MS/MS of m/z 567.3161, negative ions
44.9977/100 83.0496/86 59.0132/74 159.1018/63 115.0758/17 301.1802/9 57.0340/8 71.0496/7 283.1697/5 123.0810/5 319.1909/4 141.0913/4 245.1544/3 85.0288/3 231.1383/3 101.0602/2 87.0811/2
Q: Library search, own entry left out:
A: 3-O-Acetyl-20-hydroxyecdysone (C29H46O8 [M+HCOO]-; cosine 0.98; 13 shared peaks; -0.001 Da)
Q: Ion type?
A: [M+HCOO]-
Q: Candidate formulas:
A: C28H41F3N4O2 (-0.5 ppm), C29H46O8 (-2.6 ppm), C21H46F3N4O5P (+4.0 ppm); 75 CHNOPSFCl formulas within 5 ppm
Q: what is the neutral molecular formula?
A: C29H46O8
Q: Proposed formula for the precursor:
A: C30H47O10-
Q: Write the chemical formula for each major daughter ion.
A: 159.1018 C8H15O3-, 115.0758 C6H11O2-, 83.0496 C5H7O-, 59.0132 C2H3O2-, 44.9977 CHO2-
Q: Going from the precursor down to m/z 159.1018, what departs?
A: C22H32O7
Q: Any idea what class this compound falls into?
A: Lipids and lipid-like molecules > Steroids and steroid derivatives
Q: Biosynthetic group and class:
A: Terpenoids > Steroids > Ecdysteroids
Q: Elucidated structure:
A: CC(=O)OC1CC2(C)C(CC1O)C(=O)C=C1C2CCC2(C)C(C(C)(O)C(O)CCC(C)(C)O)CCC12O
Q: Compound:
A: 2-O-Acetyl-20-hydroxyecdysone
Q: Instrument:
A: Orbitrap ID-X
Q: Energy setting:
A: NCE 60%
